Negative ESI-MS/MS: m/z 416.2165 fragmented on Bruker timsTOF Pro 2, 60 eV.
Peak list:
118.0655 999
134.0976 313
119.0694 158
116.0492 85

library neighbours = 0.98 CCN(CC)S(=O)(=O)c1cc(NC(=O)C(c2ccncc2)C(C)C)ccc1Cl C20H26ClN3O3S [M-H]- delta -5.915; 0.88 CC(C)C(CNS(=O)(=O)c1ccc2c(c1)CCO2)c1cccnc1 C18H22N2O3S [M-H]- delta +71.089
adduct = [M+HCOO]-
neutral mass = 371.2184
formula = C19H28F3N3O
smiles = CC(C)C(C(=O)NCCC1CCN(CC(F)(F)F)CC1)c1cccnc1
